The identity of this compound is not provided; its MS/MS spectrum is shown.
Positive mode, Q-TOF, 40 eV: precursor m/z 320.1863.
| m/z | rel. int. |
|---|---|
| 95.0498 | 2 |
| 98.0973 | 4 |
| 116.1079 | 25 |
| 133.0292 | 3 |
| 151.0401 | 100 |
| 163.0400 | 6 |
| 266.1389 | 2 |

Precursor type [M+H]+; M(neutral) = 320.1863 - 1.0073 = 319.1790 Da.
Against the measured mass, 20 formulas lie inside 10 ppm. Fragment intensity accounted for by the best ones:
C11H25N7O2S -0.1 ppm, 97%
C18H25NO4 +2.1 ppm, 100%
C13H26ClN5O2 +4.8 ppm, 98%
Consensus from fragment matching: C18H25NO4 (+2.1 ppm error, RDBE 7).
My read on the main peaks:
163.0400 C9H7O3+, loss of C9H19NO
151.0401 C8H7O3+, loss of C10H19NO
116.1079 C6H14NO+, loss of C12H12O3
98.0973 C6H12N+, loss of C12H14O4
Substructure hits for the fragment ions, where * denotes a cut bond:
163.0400 *COc1cc(OC)ccc1C(*)=O
151.0401 *Oc1cc(OC)ccc1C(*)=O
116.1079 *N1CCC(CO)CC1
98.0973 *CC1CCN(*)CC1
The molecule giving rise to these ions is C(=O)(c1ccc(OC)cc1OCC1CC1)N1CCC(CO)CC1 (C18H25NO4).
